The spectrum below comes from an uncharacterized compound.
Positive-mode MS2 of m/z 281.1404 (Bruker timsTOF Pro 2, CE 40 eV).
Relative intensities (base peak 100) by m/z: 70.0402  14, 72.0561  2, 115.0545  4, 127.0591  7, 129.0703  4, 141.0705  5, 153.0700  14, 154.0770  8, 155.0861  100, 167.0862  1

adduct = [M+H]+
neutral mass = 280.1324
fragments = 155.0861 C12H11+, 154.0770 C12H10+, 153.0700 C12H9+, 141.0705 C11H9+, 129.0703 C10H9+, 70.0402 C2H4N3+
formula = C16H16N4O
groups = amide; benzene ring
smiles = CC(NC(=O)Cn1cncn1)c1ccc2ccccc2c1
